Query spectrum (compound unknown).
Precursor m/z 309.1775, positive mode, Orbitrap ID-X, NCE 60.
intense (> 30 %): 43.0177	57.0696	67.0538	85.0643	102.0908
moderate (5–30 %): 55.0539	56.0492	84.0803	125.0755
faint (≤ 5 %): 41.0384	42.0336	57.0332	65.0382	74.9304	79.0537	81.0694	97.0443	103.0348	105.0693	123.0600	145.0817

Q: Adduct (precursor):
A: [M+H]+
Q: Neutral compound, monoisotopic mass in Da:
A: 308.1712
Q: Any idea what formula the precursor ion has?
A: C14H24F3N2O2+
Q: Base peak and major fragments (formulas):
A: 125.0755 C8H10F+; 102.0908 C5H12NO+; 85.0643 C5H9O+; 84.0803 C5H10N+; 67.0538 C5H7+; 57.0696 C4H9+; 56.0492 C3H6N+; 43.0177 C2H3O+
Q: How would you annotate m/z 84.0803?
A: C5H10N+
Q: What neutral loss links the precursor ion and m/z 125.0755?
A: C6H14F2N2O2
Q: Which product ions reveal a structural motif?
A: 57.0696 = butyl cation
Q: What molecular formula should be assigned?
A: C14H23F3N2O2
Q: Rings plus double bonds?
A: 3
Q: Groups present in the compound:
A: urea; trifluoromethyl
Q: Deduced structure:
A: C1C(CNC(=O)NCC2CCCO2)CCCC1C(F)(F)F
